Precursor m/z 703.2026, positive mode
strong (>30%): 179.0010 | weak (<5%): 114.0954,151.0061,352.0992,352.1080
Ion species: [2M+H]+
Formula: C16H18ClN3O4
Annotated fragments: 179.0010 C8H4ClN2O+
Molecular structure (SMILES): O=C(O)CCN(CC1CCCO1)C(=O)c1cnn2cccc(Cl)c12
Instrument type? Bruker timsTOF Pro 2
Which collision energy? 60 eV
CCS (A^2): 244.2
